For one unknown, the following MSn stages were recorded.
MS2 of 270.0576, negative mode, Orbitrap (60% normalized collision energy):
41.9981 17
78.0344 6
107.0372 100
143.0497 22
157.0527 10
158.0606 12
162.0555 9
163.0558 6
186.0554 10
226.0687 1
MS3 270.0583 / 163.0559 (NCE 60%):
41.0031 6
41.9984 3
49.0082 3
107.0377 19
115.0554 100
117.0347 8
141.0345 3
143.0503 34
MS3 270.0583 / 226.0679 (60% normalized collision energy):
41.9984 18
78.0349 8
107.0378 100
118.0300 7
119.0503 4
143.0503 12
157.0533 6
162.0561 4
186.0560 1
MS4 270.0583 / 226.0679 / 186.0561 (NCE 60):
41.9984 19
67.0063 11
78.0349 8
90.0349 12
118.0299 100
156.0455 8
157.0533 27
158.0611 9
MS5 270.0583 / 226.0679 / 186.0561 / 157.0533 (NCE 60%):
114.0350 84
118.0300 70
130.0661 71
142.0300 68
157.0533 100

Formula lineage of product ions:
C12H10F2NO4-, minus CO2 gives C11H10F2NO2-, minus F2H2 gives C11H8NO2-, minus CHO gives C10H7NO-
{"adduct": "[M-H]-", "formula": "C12H11F2NO4", "name": "5-(3,3-difluorocyclobutaneamido)-2-hydroxybenzoic acid", "smiles": "O=C(O)c1cc(NC(=O)C2CC(F)(F)C2)ccc1O"}
